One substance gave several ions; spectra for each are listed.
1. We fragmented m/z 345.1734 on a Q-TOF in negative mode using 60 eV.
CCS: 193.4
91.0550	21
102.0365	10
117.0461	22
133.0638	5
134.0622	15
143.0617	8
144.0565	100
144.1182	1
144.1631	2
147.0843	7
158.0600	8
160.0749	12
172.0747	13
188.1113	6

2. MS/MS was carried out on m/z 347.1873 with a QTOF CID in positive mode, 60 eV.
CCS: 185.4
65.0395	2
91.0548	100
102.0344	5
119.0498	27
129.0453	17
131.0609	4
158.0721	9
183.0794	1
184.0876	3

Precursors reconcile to 346.1807 from 345.1734 as [M-H]-; 346.1800 from 347.1873 as [M+H]+.
Neutral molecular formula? C21H22N4O
What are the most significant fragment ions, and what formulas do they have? from the [M-H]- precursor, 147.0843 C10H11O-, 143.0617 C9H7N2-, 134.0622 C8H8NO-, 102.0365 C7H4N-, 91.0550 C7H7-
Putative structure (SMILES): Cc1ccccc1C(=O)NC1CCN(c2cnc3ccccc3n2)CC1
